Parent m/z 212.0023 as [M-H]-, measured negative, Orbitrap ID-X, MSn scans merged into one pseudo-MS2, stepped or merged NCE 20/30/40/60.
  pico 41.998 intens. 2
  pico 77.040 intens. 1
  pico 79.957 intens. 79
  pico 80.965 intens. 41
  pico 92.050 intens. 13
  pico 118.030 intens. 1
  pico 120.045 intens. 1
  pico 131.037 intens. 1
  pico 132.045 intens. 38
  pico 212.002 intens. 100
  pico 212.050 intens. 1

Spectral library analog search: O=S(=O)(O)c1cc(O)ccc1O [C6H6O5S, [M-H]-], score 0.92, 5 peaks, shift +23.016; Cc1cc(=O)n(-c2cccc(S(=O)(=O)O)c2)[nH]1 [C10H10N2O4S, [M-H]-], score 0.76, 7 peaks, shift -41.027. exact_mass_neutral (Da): 213.0096. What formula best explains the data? C8H7NO4S. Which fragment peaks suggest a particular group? 79.957 = SO3 radical anion. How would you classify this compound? Organic acids and derivatives / Organic sulfuric acids and derivatives. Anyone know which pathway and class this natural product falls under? Alkaloids; Tryptophan alkaloids; Simple indole alkaloids. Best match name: Indoxyl sulfate. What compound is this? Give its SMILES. O=S(=O)(O)Oc1c[nH]c2ccccc12.
